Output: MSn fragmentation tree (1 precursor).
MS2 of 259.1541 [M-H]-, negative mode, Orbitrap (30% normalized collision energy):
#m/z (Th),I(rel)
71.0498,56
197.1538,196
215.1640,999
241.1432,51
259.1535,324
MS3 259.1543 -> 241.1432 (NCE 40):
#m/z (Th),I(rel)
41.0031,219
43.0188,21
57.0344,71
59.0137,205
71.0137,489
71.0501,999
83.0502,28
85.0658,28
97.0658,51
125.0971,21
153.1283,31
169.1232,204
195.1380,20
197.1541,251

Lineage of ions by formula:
C13H23O5- -(H2O)-> C13H21O4-
{"formula": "C13H24O5", "smiles": "CC(O)CCCCCCC(CCC(=O)O)C(=O)O"}
